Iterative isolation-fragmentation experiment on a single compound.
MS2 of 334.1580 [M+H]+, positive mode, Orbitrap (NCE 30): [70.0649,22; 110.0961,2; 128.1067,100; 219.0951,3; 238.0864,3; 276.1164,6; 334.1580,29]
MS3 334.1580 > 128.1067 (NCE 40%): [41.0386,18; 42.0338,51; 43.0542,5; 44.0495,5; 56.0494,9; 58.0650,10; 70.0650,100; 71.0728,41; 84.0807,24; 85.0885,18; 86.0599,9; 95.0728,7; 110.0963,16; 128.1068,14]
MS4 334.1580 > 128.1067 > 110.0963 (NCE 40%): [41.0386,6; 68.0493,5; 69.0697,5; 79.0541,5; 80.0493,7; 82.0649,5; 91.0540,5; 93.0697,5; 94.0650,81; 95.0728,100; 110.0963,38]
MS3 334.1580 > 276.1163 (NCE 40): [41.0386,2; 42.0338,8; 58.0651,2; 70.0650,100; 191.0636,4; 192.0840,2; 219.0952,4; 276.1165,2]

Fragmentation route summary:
C17H24N3O2S+ -(C10H10N2OS)-> C7H14NO+ -(H2O)-> C7H12N+
C17H24N3O2S+ -(C3H6O)-> C14H18N3OS+
So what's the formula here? C17H23N3O2S
Structure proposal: CC1CN(CC(=O)Nc2sc3c(c2C#N)CCCC3)CC(C)O1
